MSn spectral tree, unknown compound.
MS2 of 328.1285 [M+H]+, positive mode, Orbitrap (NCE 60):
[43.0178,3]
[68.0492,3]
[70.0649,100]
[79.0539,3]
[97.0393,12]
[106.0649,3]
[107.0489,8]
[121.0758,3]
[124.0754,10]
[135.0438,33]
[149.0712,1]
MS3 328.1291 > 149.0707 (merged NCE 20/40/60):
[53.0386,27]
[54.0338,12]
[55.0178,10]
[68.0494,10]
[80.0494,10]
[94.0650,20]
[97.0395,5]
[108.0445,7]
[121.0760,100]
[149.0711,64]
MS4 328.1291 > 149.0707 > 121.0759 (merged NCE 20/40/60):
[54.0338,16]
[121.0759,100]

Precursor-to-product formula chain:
C17H18N3O4+ -(C9H9NO3)-> C8H9N2O+ -(CO)-> C7H9N2+
Q: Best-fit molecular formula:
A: C17H17N3O4
Q: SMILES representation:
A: O=C(C1COc2ccccc2O1)N1CCC(Oc2cccnn2)C1
